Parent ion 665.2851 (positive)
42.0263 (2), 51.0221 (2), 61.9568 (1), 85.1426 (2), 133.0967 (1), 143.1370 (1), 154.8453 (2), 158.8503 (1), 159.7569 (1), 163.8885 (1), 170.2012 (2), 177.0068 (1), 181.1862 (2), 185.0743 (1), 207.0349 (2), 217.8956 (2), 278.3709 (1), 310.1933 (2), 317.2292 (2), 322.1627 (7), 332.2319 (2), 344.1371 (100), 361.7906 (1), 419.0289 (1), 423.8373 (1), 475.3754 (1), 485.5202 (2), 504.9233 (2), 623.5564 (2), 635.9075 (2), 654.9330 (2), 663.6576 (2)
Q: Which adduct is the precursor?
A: [2M+Na]+
Q: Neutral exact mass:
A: 321.1477
Q: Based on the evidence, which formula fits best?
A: C19H19N3O2
Q: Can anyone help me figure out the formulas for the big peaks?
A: 344.1371 C19H19N3NaO2+
Q: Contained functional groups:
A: amide; tertiary amine; benzene ring; pyridine; piperazine; furan
Q: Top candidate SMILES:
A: C(=O)(c1cc(-c2ccco2)nc2ccccc12)N1CCN(C)CC1
Q: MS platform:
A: Bruker timsTOF Pro 2
Q: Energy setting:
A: 40 eV
Q: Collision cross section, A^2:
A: 256.7
